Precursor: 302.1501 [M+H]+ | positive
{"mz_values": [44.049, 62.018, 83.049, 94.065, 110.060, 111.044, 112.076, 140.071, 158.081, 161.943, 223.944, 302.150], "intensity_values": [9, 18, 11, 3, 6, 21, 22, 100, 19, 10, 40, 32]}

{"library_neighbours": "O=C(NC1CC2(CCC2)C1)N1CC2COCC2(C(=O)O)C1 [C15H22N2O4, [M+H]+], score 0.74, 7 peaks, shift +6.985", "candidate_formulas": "C16H19N3O3 (+0.6 ppm), C9H19N9OS (-1.7 ppm), C14H24NO4P (-4.9 ppm); 16 CHNOPSFCl formulas within 5 ppm", "formula": "C16H19N3O3", "fragments": "112.076 C6H10NO+, 110.060 C6H8NO+, 94.065 C6H8N+, 83.049 C5H7O+, 44.049 C2H6N+", "smiles": "CCOc1ccc(-c2noc(C34CNCC3COC4)n2)cc1", "instrument": "Orbitrap ID-X", "collision_energy": "NCE 20"}
